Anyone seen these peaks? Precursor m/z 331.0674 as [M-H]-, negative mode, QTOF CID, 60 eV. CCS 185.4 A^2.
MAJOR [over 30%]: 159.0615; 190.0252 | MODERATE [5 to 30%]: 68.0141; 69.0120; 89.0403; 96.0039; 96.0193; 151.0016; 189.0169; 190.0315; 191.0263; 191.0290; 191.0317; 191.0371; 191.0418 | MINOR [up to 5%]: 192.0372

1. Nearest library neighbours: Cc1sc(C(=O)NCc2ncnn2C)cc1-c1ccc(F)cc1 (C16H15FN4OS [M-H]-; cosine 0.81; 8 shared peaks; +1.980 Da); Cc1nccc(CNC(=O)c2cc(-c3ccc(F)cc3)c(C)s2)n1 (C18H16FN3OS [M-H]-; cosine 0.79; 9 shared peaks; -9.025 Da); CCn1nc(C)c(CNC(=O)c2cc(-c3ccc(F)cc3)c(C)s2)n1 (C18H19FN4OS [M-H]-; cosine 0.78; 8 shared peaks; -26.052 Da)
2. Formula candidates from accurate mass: C15H19ClFO3P (+0.7 ppm), C15H13FN4O2S (+1.1 ppm), C9H19Cl2FN6S (-1.9 ppm), C11H19ClF2N2O3S (-7.9 ppm), C12H23ClFO3PS (-9.4 ppm); 90 CHNOPSFCl formulas within 10 ppm
3. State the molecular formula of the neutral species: C15H13FN4O2S
4. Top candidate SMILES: c1(=O)[nH]nc(CNC(=O)c2cc(-c3ccc(F)cc3)c(C)s2)[nH]1
